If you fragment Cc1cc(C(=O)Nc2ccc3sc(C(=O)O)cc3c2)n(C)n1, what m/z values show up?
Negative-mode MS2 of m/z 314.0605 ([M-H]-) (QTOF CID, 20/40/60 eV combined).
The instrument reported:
(130.9968, 76)
(147.0140, 22)
(174.0018, 506)
(217.9912, 118)
(270.0708, 244)
(314.0600, 999)
Ion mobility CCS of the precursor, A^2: 267.6
